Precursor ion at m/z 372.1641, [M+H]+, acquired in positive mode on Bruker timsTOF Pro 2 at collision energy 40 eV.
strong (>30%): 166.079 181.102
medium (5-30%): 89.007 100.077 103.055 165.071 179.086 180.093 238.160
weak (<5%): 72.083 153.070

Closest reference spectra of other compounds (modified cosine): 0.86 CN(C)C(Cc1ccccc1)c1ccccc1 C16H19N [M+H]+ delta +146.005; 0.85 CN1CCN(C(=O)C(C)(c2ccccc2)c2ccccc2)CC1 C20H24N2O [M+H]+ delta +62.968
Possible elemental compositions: C15H27F2NO5S (-2.6 ppm), C21H25NO3S (+3.5 ppm), C15H22FN5O5 (-9.9 ppm); 71 CHNOPSFCl formulas within 10 ppm
Provide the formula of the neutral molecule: C21H25NO3S
Fragment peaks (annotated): 181.102 C14H13+; 166.079 C13H10+; 103.055 C8H7+
Connectivity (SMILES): CC(C)(C(=O)NCC(c1ccccc1)c1ccccc1)S(=O)(=O)C1CC1
